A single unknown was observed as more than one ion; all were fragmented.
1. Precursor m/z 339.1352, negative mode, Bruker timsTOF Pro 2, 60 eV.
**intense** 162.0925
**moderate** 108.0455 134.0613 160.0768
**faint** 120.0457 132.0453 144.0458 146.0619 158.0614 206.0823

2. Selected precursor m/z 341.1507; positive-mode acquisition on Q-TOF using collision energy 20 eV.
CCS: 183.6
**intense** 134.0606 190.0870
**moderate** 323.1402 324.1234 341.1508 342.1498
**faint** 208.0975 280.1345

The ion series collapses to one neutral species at 340.1425 from 339.1352 as [M-H]-; 340.1434 from 341.1507 as [M+H]+.
{"formula": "C19H20N2O4", "fragments": "from the [M+H]+ precursor, 324.1234 C19H18NO4+; 323.1402 C19H19N2O3+; 280.1345 C18H18NO2+; 190.0870 C11H12NO2+; 134.0606 C8H8NO+", "name": "(3-carbamoylphenyl)methyl 2-oxo-1H,2H,5H,6H,7H,8H,9H-cyclohepta[b]pyridine-3-carboxylate", "smiles": "NC(=O)c1cccc(COC(=O)c2cc3c([nH]c2=O)CCCCC3)c1"}
